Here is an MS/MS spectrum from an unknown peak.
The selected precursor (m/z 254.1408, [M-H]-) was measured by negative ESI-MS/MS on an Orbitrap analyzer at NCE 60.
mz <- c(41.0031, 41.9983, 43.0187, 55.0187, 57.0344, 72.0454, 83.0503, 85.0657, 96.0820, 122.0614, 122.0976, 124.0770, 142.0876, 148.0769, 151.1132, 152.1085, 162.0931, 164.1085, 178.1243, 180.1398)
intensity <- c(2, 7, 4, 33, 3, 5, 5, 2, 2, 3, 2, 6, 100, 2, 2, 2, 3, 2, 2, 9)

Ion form [M-H]-; neutral M computed as 254.1408 + 1.0073 = 255.1481.
4 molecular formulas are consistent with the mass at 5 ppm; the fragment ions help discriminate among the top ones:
C10H22FNO5 -0.5 ppm, 6%
C14H17N5 -1.3 ppm, 2%
C13H21NO4 +4.0 ppm, 99%
C11H23F2NOS +4.8 ppm, 31%
Discriminating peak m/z 142.0876: C13H21NO4 explains as C7H12NO2-; C11H23F2NOS has no candidate.
The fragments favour C13H21NO4 (+4.0 ppm; RDBE 4).
Consistent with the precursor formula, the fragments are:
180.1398 C11H18NO-, loss of C2H2O3
142.0876 C7H12NO2-, loss of C6H8O2
124.0770 C7H10NO-, loss of C6H10O3
122.0614 C7H8NO-, loss of C6H12O3
83.0503 C5H7O-, loss of C8H13NO3
72.0454 C3H6NO-, loss of C10H14O3
55.0187 C3H3O-, loss of C10H17NO3
43.0187 C2H3O-, loss of C11H17NO3
41.9983 CNO-, loss of C12H20O3; cyanate
Proposed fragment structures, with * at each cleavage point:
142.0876 *N1CCCC(C)C1C(=O)O
83.0503 *C1CCCOC1
Taken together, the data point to CC1CCCN(C(=O)C2CCCOC2)C1C(=O)O (C13H21NO4).
